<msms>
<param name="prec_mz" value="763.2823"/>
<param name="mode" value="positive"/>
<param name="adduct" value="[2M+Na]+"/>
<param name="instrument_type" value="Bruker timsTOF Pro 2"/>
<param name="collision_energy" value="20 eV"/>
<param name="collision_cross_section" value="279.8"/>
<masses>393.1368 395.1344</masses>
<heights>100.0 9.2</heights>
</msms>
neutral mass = 370.1463
formula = C19H22N4O2S
rdbe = 11
